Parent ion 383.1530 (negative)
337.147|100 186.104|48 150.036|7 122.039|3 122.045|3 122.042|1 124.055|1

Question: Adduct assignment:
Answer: [M+HCOO]-
Question: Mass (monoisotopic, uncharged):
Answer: 338.1543
Question: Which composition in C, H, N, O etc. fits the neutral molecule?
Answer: C19H19FN4O
Question: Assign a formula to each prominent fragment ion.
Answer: 337.147 C19H18FN4O-, 186.104 C11H12N3-, 150.036 C8H5FNO-
Question: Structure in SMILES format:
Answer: Cc1nn(-c2ccccc2)c(C)c1NC(=O)NCc1ccc(F)cc1
Question: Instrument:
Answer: Bruker timsTOF Pro 2
Question: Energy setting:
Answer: 20 eV
Question: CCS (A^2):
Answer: 200.0
